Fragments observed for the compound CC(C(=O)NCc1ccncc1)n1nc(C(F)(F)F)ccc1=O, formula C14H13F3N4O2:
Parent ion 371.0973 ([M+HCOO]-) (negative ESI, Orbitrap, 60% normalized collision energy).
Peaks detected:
149.0085 100
44.9977 16
41.9980 5 CNO-
151.0305 4
121.0401 3 C6H5N2O-
130.0102 3
68.9952 3 CF3-
